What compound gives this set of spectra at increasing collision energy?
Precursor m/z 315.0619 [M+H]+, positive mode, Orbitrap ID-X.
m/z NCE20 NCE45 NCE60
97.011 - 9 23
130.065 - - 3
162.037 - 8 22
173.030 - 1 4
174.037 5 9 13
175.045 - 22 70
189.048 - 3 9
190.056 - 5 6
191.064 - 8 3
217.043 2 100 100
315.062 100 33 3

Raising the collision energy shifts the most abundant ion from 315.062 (C16H15N2OS2+) to 217.043 (C11H9N2OS+).
- Fragment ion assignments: 217.043 C11H9N2OS+, 175.045 C10H9NS+, 174.037 C10H8NS+, 162.037 C9H8NS+, 97.011 C5H5S+
- What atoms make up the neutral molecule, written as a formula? C16H14N2OS2
- Propose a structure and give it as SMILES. O=C(Cc1ccsc1)NCc1ccnc(-c2cccs2)c1
